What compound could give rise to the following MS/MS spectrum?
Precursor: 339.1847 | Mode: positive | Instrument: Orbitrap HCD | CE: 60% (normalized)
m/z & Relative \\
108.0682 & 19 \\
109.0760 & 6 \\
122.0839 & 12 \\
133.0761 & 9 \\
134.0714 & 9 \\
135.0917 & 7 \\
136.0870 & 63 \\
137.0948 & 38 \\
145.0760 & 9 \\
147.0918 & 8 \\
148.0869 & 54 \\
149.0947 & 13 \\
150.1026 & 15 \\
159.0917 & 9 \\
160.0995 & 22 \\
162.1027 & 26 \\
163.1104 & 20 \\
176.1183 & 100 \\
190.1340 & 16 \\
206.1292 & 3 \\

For [M+H]+ the neutral molecule weighs 339.1847 - 1.0073 = 338.1774.
Elemental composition C16H26N4O2S (-0.7 ppm, RDBE 6), picked from 17 formulas within 5 ppm.
With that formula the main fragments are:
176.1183 C10H14N3+, loss of C6H13NO2S
162.1027 C9H12N3+, loss of C7H15NO2S
148.0869 C8H10N3+, loss of C8H17NO2S
137.0948 C7H11N3+, loss of C9H16NO2S
136.0870 C7H10N3+, loss of C9H17NO2S
The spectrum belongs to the C16H26N4O2S compound Cc1ncnc(N2CCC(S(=O)(=O)N3CCCCC3)CC2)c1C.
